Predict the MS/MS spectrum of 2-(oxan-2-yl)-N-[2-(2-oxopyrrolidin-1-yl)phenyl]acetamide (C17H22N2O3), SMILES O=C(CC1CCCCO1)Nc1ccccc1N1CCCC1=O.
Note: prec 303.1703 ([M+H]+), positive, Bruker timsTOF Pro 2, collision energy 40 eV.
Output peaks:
85.0656 30
109.0766 3
159.0921 67
160.0913 8
177.1027 100
Ion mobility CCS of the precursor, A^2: 173.3
